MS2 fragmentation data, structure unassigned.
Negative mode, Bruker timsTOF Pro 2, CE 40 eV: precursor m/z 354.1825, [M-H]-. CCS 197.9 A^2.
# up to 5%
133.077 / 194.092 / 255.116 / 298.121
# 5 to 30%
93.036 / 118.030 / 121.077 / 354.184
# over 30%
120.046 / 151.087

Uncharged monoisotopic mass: 355.1896. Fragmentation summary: 151.087 C8H11N2O-; 121.077 C7H9N2-; 120.046 C7H6NO-; 118.030 C7H4NO-; 93.036 C6H5O-. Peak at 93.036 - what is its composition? C6H5O-. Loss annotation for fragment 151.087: C12H13NO2. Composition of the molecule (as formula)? C20H25N3O3. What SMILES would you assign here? CC1(C)CC(NC(=O)c2c[nH]nc2C2CCOCC2)c2ccccc2O1.
